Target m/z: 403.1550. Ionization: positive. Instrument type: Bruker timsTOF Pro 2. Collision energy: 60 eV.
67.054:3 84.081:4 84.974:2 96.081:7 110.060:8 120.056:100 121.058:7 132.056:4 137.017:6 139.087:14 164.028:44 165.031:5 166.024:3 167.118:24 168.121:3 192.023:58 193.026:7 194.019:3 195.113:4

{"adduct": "[M+H]+", "neutral_mass": "402.1474", "candidate_formulas": "C18H22N6O3S (+0.8 ppm), C14H25ClF2N4O5 (-1.1 ppm), C10H21ClF6N8 (-1.2 ppm); 151 CHNOPSFCl formulas within 10 ppm", "formula": "C18H22N6O3S", "fragments": "192.023 C8H6N3OS+, 167.118 C9H15N2O+, 164.028 C7H6N3S+, 139.087 C7H11N2O+, 137.017 C6H5N2S+, 120.056 C6H6N3+, 110.060 C6H8NO+, 96.081 C6H10N+", "rdbe": "11", "smiles": "C1CCCC12NC(=O)N(CCCNC(=O)c1csc(-c3cnn(C)c3)n1)C2=O", "name": "N-(3-{2,4-dioxo-1,3-diazaspiro[4.4]nonan-3-yl}propyl)-2-(1-methyl-1H-pyrazol-4-yl)-1,3-thiazole-4-carboxamide"}
